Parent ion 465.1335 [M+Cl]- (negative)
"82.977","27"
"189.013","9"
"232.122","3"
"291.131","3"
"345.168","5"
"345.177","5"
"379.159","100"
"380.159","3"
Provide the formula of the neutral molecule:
C22H24F2N4OS
Annotate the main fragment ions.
379.159 C21H23N4OS-; 189.013 C9H5N2OS-; 82.977 CHF2S-
Proposed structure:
O=C(Cn1c(SC(F)F)nc2ccccc21)NC1CCN(Cc2ccccc2)CC1
MS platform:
Bruker timsTOF Pro 2
Collision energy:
40 eV
Collision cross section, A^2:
214.0
